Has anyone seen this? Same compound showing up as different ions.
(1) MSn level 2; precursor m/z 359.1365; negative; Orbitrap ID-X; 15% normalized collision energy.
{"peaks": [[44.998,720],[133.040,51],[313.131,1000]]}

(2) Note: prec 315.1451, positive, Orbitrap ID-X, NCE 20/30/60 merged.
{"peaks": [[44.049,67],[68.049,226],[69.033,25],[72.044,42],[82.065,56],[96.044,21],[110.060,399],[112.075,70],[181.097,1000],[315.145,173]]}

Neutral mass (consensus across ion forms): 314.1383 from 359.1365 as [M+HCOO]-, 314.1378 from 315.1451 as [M+H]+
Formula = C16H18N4O3
Fragments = from the [M+H]+ precursor, 181.097 C9H13N2O2+, 112.075 C6H10NO+, 110.060 C6H8NO+, 68.049 C4H6N+, 44.049 C2H6N+
Smiles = Cc1noc(C)c1CC(=O)NCCn1cc(-c2ccoc2)cn1
